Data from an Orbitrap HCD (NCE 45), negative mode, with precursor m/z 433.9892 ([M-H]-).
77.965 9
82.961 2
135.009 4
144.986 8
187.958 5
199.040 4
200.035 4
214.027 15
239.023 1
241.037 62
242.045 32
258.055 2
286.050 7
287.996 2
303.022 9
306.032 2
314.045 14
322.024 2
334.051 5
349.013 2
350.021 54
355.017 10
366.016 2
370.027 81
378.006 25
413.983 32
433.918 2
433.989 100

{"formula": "C19H11ClFNO6S", "fragments": "413.983 C19H9ClNO6S-; 378.006 C19H8NO6S-; 241.037 C13H7NO4-", "neutral_losses": "FH (hydrogen fluoride) to 413.983", "name": "PGAM1-IN-1", "smiles": "O=c1c2c(O)cccc2oc2cc(NS(=O)(=O)c3cccc(Cl)c3F)cc(O)c12"}
